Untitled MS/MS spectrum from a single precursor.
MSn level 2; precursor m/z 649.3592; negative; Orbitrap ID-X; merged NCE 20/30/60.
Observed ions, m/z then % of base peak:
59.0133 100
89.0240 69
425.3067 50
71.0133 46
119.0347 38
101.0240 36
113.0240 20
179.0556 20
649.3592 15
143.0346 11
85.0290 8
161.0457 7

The [M-H]- assignment implies a neutral mass of 649.3592 + 1.0073 = 650.3665 Da.
227 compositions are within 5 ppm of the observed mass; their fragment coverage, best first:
C29H47FN10O6 +0.1 ppm, 100%
C33H56F2O8S +0.1 ppm, 100%
C35H54O11 -0.2 ppm, 100%
Candidate C35H54O11 preferred (-0.2 ppm, RDBE 9); candidates such as C29H47FN10O6 achieve the same coverage only with more heteroatom kinds.
Explained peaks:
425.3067 C28H41O3-, loss of C7H12O8
179.0556 C6H11O6-, loss of C29H42O5
143.0346 C6H7O4-, loss of C29H46O7
119.0347 C4H7O4-, loss of C31H46O7
113.0240 C5H5O3-, loss of C30H48O8; hexuronic-acid or hexose ring fragment
101.0240 C4H5O3-, loss of C31H48O8
89.0240 C3H5O3-, loss of C32H48O8
71.0133 C3H3O2-, loss of C32H50O9
59.0133 C2H3O2-, loss of C33H50O9; acetate or sugar cross-ring ion
Structural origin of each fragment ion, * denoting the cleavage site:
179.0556 *OC1OC(CO)C(O)C(O)C1O
119.0347 *OC(CO)C(O)C(*)O
71.0133 *C(*)(C)C(=O)O
It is Fallaxsaponin A, C35H54O11; SMILES string CC1(C)CCC2(C(=O)O)CCC3=C(CCC4C3(C)CCC3C4(C)CC(O)C(OC4OC(CO)C(O)C(O)C4O)C3(C)C(=O)O)C2C1.
Stereochemical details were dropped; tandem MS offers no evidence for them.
